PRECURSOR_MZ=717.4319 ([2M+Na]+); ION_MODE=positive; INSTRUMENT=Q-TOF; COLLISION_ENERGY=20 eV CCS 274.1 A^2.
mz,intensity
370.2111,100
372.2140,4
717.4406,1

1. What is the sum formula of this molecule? C19H29N3O3
2. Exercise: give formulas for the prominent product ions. 370.2111 C19H29N3NaO3+
